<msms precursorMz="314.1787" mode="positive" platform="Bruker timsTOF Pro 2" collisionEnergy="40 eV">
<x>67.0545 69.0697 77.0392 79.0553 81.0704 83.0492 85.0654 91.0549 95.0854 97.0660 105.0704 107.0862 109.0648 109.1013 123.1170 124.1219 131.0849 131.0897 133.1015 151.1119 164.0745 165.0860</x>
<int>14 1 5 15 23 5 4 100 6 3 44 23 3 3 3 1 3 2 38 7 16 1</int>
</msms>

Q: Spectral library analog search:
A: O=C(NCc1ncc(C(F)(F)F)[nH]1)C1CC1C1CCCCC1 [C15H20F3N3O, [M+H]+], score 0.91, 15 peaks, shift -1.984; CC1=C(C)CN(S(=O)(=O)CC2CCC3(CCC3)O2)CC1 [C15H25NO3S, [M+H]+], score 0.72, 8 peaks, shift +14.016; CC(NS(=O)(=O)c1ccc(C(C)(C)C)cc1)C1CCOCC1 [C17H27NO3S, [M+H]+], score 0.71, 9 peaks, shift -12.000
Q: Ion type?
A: [M+H]+
Q: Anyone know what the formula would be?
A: C16H27NO3S
Q: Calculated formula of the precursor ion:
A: C16H28NO3S+
Q: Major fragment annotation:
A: 133.1015 C10H13+, 105.0704 C8H9+, 91.0549 C7H7+
Q: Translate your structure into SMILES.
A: O=C(NCC1CCCCS1(=O)=O)C1CC1C1CCCCC1
